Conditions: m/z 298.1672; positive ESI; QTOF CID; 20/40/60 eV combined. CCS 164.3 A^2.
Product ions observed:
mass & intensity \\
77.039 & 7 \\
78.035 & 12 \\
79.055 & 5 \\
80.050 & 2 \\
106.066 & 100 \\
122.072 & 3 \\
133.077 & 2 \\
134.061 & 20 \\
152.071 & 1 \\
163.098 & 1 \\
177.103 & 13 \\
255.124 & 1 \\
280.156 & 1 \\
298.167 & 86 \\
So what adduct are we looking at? [M+H]+. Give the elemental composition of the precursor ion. C16H20N5O+. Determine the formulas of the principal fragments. 177.103 C10H13N2O+, 134.061 C8H8NO+, 122.072 C6H8N3+, 106.066 C7H8N+, 78.035 C5H4N+, 77.039 C6H5+. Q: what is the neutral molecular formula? C16H19N5O. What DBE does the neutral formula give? 10. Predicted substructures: amide, aniline nitrogen, pyridine, piperazine. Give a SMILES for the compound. CCc1cccnc1C(=O)N1CCN(c2cnccn2)CC1.
